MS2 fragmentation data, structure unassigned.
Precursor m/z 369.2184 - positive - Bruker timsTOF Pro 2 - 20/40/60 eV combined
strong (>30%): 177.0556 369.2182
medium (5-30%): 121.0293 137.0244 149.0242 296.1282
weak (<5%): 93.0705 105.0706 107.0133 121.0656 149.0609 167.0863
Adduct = [M+H]+
Formula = C22H28N2O3
Rdbe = 10
Groups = amide, tertiary amine, benzene ring
Smiles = c1(CNC(=O)c2ccc3c(c2)OCCCO3)ccccc1CN(C)C(C)C
Name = N-[(2-{[methyl(propan-2-yl)amino]methyl}phenyl)methyl]-3,4-dihydro-2H-1,5-benzodioxepine-7-carboxamide
